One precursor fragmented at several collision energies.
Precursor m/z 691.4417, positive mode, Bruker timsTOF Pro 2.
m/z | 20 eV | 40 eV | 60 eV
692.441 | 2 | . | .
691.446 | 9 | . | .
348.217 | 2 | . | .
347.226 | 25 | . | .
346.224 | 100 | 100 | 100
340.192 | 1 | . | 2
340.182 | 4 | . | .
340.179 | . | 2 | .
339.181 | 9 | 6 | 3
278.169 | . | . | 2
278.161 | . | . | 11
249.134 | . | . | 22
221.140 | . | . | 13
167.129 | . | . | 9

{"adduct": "[2M+H]+", "fragments": "346.224 C18H28N5O2+, 278.161 C13H20N5O2+, 249.134 C12H17N4O2+, 221.140 C11H17N4O+", "formula": "C18H27N5O2", "smiles": "c12nnc(C(C)C)n1CCN(C(=O)C1CC(=O)N(C3CCCC3)C1)C2"}
